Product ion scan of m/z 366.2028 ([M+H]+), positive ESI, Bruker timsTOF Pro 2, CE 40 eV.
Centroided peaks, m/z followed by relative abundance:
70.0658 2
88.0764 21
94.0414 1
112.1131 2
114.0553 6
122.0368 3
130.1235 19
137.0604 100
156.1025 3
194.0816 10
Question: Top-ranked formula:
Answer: C18H27N3O5
Question: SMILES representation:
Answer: COc1cc(CNC(=O)N2CCC(C)OC(C)C2)ccc1OCC(N)=O
